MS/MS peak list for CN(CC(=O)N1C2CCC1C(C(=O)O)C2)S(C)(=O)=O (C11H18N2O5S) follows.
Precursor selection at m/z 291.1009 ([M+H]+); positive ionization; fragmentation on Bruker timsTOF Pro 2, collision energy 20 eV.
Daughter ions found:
{"data": [[107.050, 11, "C7H7O+"], [122.028, 100, "C3H8NO2S+"], [124.076, 6, "C7H10NO+"], [127.063, 11, "C6H9NO2+"], [142.087, 12, "C7H12NO2+"], [154.087, 3, "C8H12NO2+"], [167.049, 8, "C4H11N2O3S+"], [170.082, 3, "C8H12NO3+"], [193.098, 2, "C10H13N2O2+"], [194.105, 22, "C10H14N2O2+"], [202.054, 8, "C8H12NO3S+"], [213.124, 7, "C10H17N2O3+"], [220.065, 3], [245.096, 6, "C10H17N2O3S+"], [248.059, 17, "C9H14NO5S+"], [273.091, 31, "C11H17N2O4S+"], [291.102, 67, "C11H19N2O5S+"]]}
Collision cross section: 160.0
